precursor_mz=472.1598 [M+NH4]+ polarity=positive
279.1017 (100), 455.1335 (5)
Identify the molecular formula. C24H22O9
Which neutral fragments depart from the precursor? H3N (ammonia from the adduct) to 455.1335
IHD? 14
Assign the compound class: Benzenoids > Benzene and substituted derivatives > Terphenyls
Proposed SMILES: OC1C(C(=O)O)OC(Oc2c(-c3ccccc3)cc(O)c(-c3ccccc3)c2O)C(O)C1O
Name: Echoside C
Instrument: Orbitrap ID-X
CE: NCE 15%
